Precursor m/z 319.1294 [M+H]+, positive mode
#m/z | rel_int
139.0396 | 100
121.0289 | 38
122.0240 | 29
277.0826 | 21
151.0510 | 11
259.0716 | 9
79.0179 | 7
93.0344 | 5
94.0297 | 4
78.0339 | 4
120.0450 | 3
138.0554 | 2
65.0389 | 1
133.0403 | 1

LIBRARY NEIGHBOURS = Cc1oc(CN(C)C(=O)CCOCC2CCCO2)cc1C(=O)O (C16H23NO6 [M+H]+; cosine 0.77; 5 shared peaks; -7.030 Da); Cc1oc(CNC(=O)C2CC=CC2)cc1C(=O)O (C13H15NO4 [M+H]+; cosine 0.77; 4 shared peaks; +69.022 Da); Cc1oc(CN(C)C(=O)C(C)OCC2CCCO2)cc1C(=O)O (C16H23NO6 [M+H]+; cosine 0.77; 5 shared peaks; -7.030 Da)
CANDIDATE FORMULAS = C9H24ClN4O4P (-0.8 ppm), C15H24FO2PS (+0.8 ppm), C16H18N2O5 (+1.7 ppm), C10H23ClN2O7 (+8.6 ppm), C9H23N2O8P (+9.2 ppm); 56 CHNOPSFCl formulas within 10 ppm
FORMULA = C16H18N2O5
FRAGMENTS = 277.0826 C13H13N2O5+; 151.0510 C7H7N2O2+; 139.0396 C7H7O3+; 122.0240 C6H4NO2+; 121.0289 C7H5O2+
SMILES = Cc1oc(CNC(=O)c2ccc(OC(C)C)nc2)cc1C(=O)O
NAME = 2-methyl-5-({[6-(propan-2-yloxy)pyridin-3-yl]formamido}methyl)furan-3-carboxylic acid
INSTRUMENT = Bruker timsTOF Pro 2
COLLISION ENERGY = stepped 20/40/60 eV
CCS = 188.4
